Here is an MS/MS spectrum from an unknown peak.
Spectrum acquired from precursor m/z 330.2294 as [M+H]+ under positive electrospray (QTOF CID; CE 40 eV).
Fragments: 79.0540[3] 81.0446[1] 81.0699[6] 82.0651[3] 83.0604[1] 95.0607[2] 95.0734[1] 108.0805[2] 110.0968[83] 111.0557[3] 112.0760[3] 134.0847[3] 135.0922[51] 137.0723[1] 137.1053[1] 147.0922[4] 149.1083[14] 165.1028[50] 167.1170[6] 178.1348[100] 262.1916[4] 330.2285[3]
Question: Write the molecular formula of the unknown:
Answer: C18H27N5O
Question: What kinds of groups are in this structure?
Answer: tertiary amine; piperidine; imidazole; pyrazole
Question: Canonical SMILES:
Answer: C1CN(CC2CCOC2c2nccn2C)CCC1Cn1cccn1
